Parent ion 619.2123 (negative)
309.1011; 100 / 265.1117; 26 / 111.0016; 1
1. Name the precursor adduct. [2M-H]-
2. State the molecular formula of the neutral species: C15H19ClN2O3
3. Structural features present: carboxylic acid, amide, tertiary amine, benzene ring, aryl chloride
4. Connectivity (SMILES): C1CCN(C(=O)c2ccc(Cl)cc2)CCN1C(C)C(=O)O
5. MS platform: Bruker timsTOF Pro 2
6. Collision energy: 40 eV
7. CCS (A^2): 241.7
